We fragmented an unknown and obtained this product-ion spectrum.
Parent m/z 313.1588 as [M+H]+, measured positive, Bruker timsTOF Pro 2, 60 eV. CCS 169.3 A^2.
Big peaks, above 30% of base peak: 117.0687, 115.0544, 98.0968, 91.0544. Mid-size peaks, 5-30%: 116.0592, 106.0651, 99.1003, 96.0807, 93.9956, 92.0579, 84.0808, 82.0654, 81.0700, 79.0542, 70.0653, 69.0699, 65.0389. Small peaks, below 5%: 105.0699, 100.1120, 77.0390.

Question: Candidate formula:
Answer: C15H24N2O3S
Question: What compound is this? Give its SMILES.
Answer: CC1CCCN(S(=O)(=O)NCC(O)Cc2ccccc2)C1
